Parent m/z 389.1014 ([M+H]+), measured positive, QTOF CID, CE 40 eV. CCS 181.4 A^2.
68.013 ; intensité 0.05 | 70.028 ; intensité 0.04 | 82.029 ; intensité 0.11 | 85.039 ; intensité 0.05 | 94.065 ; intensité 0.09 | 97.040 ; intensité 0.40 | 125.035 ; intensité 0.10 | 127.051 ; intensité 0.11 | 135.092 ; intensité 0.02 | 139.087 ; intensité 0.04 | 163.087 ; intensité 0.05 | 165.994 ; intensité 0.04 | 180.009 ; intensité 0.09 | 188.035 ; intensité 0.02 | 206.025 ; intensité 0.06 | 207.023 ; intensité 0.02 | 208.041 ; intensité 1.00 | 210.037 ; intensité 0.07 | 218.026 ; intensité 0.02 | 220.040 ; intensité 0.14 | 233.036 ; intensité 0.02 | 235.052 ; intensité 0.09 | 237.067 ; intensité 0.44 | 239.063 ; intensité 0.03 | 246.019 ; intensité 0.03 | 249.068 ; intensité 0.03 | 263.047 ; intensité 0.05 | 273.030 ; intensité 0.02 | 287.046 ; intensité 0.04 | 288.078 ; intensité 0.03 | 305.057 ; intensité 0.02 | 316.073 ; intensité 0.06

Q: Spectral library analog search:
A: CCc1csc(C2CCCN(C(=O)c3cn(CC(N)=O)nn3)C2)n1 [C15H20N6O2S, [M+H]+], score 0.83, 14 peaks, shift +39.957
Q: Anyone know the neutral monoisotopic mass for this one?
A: 388.0929
Q: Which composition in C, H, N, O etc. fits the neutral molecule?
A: C14H15F3N6O2S
Q: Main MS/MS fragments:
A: 237.067 C9H12F3N2S+, 220.040 C9H9F3NS+, 208.041 C8H9F3NS+, 180.009 C6H5F3NS+, 82.029 C4H4NO+
Q: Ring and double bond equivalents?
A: 9
Q: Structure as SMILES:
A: NC(=O)Cn1cc(C(=O)N2CCCC(c3nc(C(F)(F)F)cs3)C2)nn1
